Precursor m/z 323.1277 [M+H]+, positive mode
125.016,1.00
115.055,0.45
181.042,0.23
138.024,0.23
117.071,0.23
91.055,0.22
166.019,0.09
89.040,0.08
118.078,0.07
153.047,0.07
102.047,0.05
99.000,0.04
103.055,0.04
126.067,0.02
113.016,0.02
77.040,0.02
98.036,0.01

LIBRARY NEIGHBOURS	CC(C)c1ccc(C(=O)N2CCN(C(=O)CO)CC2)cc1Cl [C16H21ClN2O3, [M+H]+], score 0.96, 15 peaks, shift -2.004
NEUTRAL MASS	322.1197
FORMULA	C15H19ClN4O2
SMILES	CC(C)c1ccc(C(=O)NCCCc2nc(=O)[nH][nH]2)cc1Cl
INSTRUMENT	Bruker timsTOF Pro 2
COLLISION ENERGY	60 eV
CCS	185.9
